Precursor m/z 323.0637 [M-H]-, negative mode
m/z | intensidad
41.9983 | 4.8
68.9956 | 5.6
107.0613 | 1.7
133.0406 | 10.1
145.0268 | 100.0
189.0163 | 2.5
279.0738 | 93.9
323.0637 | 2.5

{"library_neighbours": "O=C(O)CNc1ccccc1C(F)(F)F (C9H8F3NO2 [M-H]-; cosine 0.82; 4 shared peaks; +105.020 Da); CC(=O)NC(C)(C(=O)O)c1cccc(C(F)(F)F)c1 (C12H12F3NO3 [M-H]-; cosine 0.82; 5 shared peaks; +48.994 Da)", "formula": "C15H11F3N2O3", "precursor_ion": "C15H10F3N2O3-", "fragments": "279.0738 C14H10F3N2O-, 145.0268 C7H4F3-, 133.0406 C7H5N2O-, 68.9956 CF3-, 41.9983 CNO-", "diagnostic_ions": "41.9983 = cyanate", "name": "2-((6-Methylpyridin-2-yl)carbamoyl)-5-(trifluoromethyl)benzoic acid", "smiles": "Cc1cccc(NC(=O)c2ccc(C(F)(F)F)cc2C(=O)O)n1", "instrument": "Orbitrap ID-X, MSn scans merged into one pseudo-MS2", "collision_energy": "merged NCE 15/20/40/60"}
